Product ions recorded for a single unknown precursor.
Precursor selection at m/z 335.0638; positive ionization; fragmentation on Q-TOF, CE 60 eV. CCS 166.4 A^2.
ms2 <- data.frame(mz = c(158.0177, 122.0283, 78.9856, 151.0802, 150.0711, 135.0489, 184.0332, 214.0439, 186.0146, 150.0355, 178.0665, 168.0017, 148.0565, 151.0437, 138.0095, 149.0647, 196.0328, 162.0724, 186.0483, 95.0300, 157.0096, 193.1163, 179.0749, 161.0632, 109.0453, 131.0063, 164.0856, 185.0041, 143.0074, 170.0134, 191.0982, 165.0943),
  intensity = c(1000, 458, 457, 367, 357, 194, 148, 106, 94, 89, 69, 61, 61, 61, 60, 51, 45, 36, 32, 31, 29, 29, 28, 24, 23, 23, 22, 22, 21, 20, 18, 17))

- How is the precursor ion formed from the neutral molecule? [M+H]+
- Molecular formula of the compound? C13H16ClFN2O3S
- What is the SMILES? CN(CC(=O)N1CCCc2ccc(F)c(Cl)c21)S(C)(=O)=O
